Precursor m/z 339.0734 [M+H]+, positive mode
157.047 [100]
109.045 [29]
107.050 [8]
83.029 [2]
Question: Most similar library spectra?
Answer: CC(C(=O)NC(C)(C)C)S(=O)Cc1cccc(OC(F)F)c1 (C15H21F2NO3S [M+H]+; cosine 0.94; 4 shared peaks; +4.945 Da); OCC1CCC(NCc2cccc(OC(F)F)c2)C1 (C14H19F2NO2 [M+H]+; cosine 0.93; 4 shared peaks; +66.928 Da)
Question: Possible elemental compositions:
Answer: C15H16FN2O2PS (+2.1 ppm), C14H12F2N4O2S (+3.6 ppm), C8H17F2N2O8P (-8.7 ppm), C7H20Cl2N6O3S (-9.9 ppm); 109 CHNOPSFCl formulas within 10 ppm
Question: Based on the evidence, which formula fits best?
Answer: C14H12F2N4O2S
Question: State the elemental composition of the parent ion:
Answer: C14H13F2N4O2S+
Question: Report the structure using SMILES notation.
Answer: c1(CN(C)c2nnc(-c3ccon3)s2)cccc(OC(F)F)c1
Question: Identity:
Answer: N-{[3-(difluoromethoxy)phenyl]methyl}-N-methyl-5-(1,2-oxazol-3-yl)-1,3,4-thiadiazol-2-amine
Question: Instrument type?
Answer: Bruker timsTOF Pro 2
Question: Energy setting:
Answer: 40 eV
Question: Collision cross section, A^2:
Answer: 170.6
